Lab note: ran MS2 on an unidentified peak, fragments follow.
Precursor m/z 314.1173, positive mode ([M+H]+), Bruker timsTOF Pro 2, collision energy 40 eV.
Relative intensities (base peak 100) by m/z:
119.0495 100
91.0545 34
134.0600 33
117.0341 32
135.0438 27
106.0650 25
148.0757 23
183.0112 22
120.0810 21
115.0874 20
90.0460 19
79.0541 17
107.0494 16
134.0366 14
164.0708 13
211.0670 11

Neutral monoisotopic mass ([M+H]+): 314.1173 - 1.0073 = 313.1100 Da
formula_candidates=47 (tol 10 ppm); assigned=C13H19N3O4S; error=+1.3 ppm; rdbe=6
Main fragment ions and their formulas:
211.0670 C10H13NO2S+, loss of C3H7N2O2
183.0112 C8H7O3S+, loss of C5H13N3O
134.0600 C8H8NO+, loss of C5H12N2O3S
119.0495 C8H7O+, loss of C5H13N3O3S
117.0341 C8H5O+, loss of C5H15N3O3S
115.0874 C5H11N2O+, loss of C8H9NO3S
106.0650 C7H8N+, loss of C6H12N2O4S
91.0545 C7H7+, loss of C6H13N3O4S
90.0460 C7H6+, loss of C6H14N3O4S
The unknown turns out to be 5-{ethyl[(methylcarbamoyl)methyl]sulfamoyl}-2-methylbenzamide; its formula is C13H19N3O4S and its SMILES is CCN(CC(=O)NC)S(=O)(=O)c1ccc(C)c(C(N)=O)c1.
